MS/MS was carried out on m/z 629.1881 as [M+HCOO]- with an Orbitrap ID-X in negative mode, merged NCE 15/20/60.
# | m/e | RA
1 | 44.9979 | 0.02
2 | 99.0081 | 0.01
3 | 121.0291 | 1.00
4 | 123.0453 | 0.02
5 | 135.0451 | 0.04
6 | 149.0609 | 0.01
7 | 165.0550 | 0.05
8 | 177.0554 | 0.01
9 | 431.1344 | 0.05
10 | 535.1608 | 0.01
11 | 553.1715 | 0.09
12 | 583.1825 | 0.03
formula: C30H32O12
name: Benzoylpaeoniflorin
smiles: C12(O)CC3(C)OC(O1)C1(COC(=O)c4ccccc4)C2CC31OC1OC(COC(=O)c2ccccc2)C(O)C(O)C1O
